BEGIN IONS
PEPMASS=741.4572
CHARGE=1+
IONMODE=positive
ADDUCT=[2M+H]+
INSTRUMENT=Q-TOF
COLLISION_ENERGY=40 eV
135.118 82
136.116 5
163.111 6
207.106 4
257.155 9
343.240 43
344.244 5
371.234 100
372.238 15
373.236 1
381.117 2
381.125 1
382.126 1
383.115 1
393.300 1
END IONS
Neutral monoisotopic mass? 370.2256. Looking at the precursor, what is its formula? C44H61N4O6+. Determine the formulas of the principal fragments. 371.234 C22H31N2O3+, 163.111 C11H15O+, 135.118 C10H15+. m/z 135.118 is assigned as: C10H15+. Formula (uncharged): C22H30N2O3. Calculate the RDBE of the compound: 9. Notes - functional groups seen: amide, piperazine, furan. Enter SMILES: CCc1occc1C(=O)N1CCN(C(=O)C23CC4CC(CC(C4)C2)C3)CC1. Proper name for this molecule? 1-(adamantane-1-carbonyl)-4-(2-ethylfuran-3-carbonyl)piperazine.
